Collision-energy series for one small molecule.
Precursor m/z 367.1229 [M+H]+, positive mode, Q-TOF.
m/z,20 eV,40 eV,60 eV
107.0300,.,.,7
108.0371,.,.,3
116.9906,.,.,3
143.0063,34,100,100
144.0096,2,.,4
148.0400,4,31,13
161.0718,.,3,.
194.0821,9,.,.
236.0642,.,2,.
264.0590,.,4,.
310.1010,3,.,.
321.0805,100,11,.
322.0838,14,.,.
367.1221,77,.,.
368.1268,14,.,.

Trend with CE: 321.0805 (C16H15ClFN2O2+) dominant early, 143.0063 (C7H5ClF+) dominant late.
1. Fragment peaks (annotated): 321.0805 C16H15ClFN2O2+, 143.0063 C7H5ClF+
2. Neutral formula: C18H20ClFN2O3
3. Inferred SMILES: CCOC(=O)c1[nH]c(C)c(C(=O)N(C)Cc2c(F)cccc2Cl)c1C
